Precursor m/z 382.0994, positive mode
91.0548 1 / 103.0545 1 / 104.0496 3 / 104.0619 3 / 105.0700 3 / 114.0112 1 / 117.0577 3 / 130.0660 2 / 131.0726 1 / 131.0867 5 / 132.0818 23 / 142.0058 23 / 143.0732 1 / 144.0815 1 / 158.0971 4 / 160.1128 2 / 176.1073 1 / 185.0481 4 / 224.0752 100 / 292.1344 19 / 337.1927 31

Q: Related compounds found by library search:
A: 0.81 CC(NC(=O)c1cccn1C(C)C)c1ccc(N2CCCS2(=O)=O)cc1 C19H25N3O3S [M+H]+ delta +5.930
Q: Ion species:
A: [M+H]+
Q: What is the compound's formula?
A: C17H20ClN3O3S
Q: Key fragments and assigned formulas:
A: 224.0752 C11H14NO2S+, 185.0481 C8H10ClN2O+, 158.0971 C11H12N+, 142.0058 C6H5ClNO+, 132.0818 C9H10N+, 131.0867 C10H11+, 117.0577 C8H7N+, 104.0619 C8H8+
Q: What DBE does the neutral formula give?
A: 9
Q: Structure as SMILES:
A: CC(NC(=O)c1cc(Cl)cn1C)c1ccc(N2CCCS2(=O)=O)cc1
Q: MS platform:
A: Bruker timsTOF Pro 2
Q: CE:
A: 20/40/60 eV combined
Q: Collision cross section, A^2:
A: 195.7
